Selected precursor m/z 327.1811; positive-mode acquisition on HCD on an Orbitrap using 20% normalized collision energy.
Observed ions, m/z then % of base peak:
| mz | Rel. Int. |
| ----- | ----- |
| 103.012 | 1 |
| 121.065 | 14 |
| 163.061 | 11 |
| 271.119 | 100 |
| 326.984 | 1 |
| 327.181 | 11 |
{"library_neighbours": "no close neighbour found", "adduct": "[M+H]+", "candidate_formulas": "C18H22N4O2 (-1.4 ppm), C10H24ClFN8O (-2.3 ppm), C12H28Cl2N6 (-4.4 ppm), C15H23FN4O3 (-4.9 ppm); 18 CHNOPSFCl formulas within 5 ppm", "formula": "C18H22N4O2", "precursor_ion": "C18H23N4O2+", "groups": "methoxy; benzene ring; pyrazole", "smiles": "COc1cccc(Cn2nc(C)c3cnn(C(C)(C)C)c3c2=O)c1"}
